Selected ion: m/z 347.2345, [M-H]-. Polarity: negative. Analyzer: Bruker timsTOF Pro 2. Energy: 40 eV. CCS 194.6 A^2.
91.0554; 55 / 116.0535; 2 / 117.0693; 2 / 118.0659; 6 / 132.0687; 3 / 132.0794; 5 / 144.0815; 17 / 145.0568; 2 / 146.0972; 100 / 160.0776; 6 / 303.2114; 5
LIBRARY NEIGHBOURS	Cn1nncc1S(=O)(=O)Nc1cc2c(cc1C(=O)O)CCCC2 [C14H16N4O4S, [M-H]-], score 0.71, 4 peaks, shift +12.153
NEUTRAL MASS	348.2413
CANDIDATE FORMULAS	C20H32N2O3 (+1.4 ppm), C18H34F2N2S (+2.0 ppm), C18H37O4P (-3.4 ppm), C19H37ClO3 (-3.9 ppm); 16 CHNOPSFCl formulas within 10 ppm
FORMULA	C20H32N2O3
SMILES	Cc1ccc(CN(CCO)C(=O)NCC2CCOC2C(C)(C)C)cc1
